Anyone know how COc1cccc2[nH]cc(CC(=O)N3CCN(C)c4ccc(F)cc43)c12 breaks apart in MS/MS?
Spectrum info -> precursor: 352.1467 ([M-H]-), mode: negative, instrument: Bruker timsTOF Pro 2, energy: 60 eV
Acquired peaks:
110.0411 (9, C6H5FN-), 115.0417 (4, C8H5N-), 144.0461 (100), 148.0447 (8, C8H5FN2-), 150.0562 (9), 150.0608 (55, C8H7FN2-), 165.0837 (33, C9H10FN2-), 171.0346 (3)
